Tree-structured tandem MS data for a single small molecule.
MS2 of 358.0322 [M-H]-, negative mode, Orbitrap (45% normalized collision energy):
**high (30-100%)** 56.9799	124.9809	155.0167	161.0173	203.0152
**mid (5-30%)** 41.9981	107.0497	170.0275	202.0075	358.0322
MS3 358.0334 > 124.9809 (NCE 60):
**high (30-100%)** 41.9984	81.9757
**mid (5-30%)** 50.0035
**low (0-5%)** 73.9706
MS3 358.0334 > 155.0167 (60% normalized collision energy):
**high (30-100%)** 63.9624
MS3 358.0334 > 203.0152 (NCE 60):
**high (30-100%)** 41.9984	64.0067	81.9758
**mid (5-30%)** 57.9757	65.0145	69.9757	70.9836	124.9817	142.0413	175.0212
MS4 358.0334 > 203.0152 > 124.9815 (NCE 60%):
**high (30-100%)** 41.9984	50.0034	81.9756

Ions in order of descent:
C16H12N3O3S2- -(C12H11NO2S)-> C4HN2OS-
C16H12N3O3S2- -(C9H5N3OS)-> C7H7O2S-
Q: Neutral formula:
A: C16H13N3O3S2
Q: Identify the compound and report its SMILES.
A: Cc1ccc(S(=O)(=O)NC(=O)c2csc(-c3ccccn3)n2)cc1
